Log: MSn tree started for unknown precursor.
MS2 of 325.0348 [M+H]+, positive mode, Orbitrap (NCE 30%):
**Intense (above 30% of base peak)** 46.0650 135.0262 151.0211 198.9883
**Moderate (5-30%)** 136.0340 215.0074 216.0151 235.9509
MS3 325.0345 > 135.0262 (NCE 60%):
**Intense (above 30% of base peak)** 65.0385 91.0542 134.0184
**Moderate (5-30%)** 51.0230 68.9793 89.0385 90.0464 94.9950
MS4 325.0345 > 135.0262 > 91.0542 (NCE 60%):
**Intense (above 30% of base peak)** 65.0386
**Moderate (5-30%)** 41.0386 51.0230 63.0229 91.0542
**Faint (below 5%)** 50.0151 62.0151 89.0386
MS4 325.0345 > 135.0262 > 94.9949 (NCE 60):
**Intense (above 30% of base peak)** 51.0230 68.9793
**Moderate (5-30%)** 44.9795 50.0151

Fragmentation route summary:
C10H17N2O4S3+ -(C2H10N2O4S2)-> C8H7S+ -(CS)-> C7H7+
C10H17N2O4S3+ -(C2H10N2O4S2)-> C8H7S+ -(C3H4)-> C5H3S+
formula	C10H16N2O4S3
smiles	CCNC1CC(C)S(=O)(=O)c2sc(S(N)(=O)=O)cc21
name	dorzolamide
